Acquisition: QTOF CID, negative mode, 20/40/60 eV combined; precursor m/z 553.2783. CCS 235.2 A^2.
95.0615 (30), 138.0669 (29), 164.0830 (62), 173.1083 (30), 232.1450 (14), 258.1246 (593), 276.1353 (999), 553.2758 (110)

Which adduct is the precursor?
[2M-H]-
Elemental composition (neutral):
C14H19N3O3
Precursor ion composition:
C28H37N6O6-
Formula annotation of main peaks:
276.1353 C14H18N3O3-; 258.1246 C14H16N3O2-; 164.0830 C8H10N3O-; 95.0615 C5H7N2-
Unsaturation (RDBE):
7
What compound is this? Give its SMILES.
Cc1n[nH]c(C(=O)NC2CC3CC(C(=O)O)CC32)c1C
